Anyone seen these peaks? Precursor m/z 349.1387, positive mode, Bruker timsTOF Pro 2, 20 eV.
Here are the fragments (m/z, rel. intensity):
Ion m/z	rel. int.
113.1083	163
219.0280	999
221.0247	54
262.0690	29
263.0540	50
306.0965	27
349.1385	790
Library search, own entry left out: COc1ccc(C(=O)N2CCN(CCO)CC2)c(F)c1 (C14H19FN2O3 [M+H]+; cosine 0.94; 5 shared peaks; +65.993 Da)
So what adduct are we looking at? [M+H]+
Candidate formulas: C15H22F2N2O3S (-1.4 ppm), C18H21FN2O2S (+1.9 ppm), C10H17FN8O5 (+2.4 ppm), C16H26FO3PS (-2.9 ppm), C12H24Cl2F2N4O (+5.5 ppm); 86 CHNOPSFCl formulas within 10 ppm
Molecular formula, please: C18H21FN2O2S
Determine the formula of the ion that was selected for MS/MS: C18H22FN2O2S+
Peak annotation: 219.0280 C12H8FOS+; 113.1083 C6H13N2+
DBE: 9
Give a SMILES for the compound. N1(C(=O)c2cc(C)c(-c3ccc(F)cc3)s2)CCN(CCO)CC1
